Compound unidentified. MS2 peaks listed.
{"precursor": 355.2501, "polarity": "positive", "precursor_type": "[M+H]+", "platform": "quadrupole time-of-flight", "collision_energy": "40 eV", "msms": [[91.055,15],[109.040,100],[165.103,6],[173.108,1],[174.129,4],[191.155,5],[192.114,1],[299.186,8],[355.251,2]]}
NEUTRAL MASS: 354.2420
NEUTRAL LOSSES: C4H8 (butene) to 299.186
DIAGNOSTIC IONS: 91.055 = benzyl/tropylium
FORMULA: C21H30N4O
GROUPS: amide, tertiary amine, benzene ring, pyrrolidine, pyrazole
SMILES: Cc1c(C(=O)NC2CC(C)N(Cc3ccccc3)C2)cnn1C(C)(C)C
NAME: N-(1-benzyl-5-methylpyrrolidin-3-yl)-1-tert-butyl-5-methyl-1H-pyrazole-4-carboxamide
